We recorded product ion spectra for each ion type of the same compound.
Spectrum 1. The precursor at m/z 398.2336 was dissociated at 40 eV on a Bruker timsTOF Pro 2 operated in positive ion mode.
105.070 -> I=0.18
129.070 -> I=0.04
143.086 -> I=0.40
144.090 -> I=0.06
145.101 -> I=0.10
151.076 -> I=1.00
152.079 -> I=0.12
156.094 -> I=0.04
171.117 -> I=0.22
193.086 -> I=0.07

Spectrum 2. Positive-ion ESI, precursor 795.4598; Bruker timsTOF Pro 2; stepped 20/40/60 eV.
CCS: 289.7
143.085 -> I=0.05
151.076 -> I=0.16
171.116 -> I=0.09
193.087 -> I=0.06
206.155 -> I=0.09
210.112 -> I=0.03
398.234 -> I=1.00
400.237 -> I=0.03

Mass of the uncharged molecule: 397.2263 from 398.2336 as [M+H]+; 397.2263 from 795.4598 as [2M+H]+.
Formula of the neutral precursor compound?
C24H31NO4
Peak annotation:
from the [2M+H]+ precursor, 398.234 C24H32NO4+; 206.155 C13H20NO+; 193.087 C11H13O3+; 171.116 C13H15+; 151.076 C9H11O2+
Can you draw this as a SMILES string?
c1cc(C)ccc1C1(CNC(=O)CCc2ccc(OC)c(OC)c2)CCOCC1
